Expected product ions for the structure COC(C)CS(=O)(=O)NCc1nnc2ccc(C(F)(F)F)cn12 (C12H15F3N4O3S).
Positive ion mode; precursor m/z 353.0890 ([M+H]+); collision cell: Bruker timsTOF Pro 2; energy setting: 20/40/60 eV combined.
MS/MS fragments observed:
126.0153	4
141.0264	3
146.0214	20
152.0308	3
172.0369	3
188.0434	13
200.0434	100
215.0540	2
217.0696	3
321.0627	9
353.0893	29
